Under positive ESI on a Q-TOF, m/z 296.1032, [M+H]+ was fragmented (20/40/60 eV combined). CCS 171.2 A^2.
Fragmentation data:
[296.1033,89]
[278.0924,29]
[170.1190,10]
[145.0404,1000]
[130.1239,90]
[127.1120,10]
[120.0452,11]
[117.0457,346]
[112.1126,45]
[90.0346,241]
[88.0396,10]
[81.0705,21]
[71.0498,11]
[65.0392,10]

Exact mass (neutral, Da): 295.0957. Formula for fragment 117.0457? C7H5N2+. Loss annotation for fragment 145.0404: C8H9NO2. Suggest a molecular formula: C16H13N3O3. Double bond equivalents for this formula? 12. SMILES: COC(=O)c1ccc(NC(=O)c2cn3ccccc3n2)cc1. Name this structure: methyl 4-{imidazo[1,2-a]pyridine-2-amido}benzoate.
